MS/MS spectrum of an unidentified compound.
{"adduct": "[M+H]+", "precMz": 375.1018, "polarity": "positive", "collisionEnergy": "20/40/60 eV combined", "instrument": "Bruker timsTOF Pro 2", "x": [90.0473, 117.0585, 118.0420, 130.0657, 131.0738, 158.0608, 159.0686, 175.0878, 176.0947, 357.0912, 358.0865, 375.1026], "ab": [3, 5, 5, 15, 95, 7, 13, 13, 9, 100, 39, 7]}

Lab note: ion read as [M+H]+, so M = 375.1018 - 1.0073 = 374.0945 Da.
formula_candidates=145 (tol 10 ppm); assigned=C18H18N2O5S; error=+2.4 ppm; rdbe=11
Main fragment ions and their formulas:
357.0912 C18H17N2O4S+, loss of water (H2O)
176.0947 C10H12N2O+, loss of C8H7O4S
175.0878 C10H11N2O+, loss of C8H8O4S
159.0686 C10H9NO+, loss of C8H10NO4S
158.0608 C10H8NO+, loss of C8H11NO4S
131.0738 C9H9N+, loss of C9H10NO5S
130.0657 C9H8N+, loss of C9H11NO5S
118.0420 C8H6O+, loss of C10H13N2O4S
117.0585 C8H7N+, loss of C10H12NO5S
For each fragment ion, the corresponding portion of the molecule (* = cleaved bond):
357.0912 *C(=O)c1cc(S(=O)(=O)N2CCCc3cc(C(N)=O)ccc32)ccc1C
176.0947 *N1CCCc2cc(C(N)=O)ccc21
175.0878 *N1CCCc2cc(C(N)=O)ccc21
159.0686 *C(=O)c1ccc2c(c1)CCCN2*
It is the C18H18N2O5S compound drawn as c1(C)ccc(S(=O)(=O)N2CCCc3cc(C(N)=O)ccc32)cc1C(=O)O.
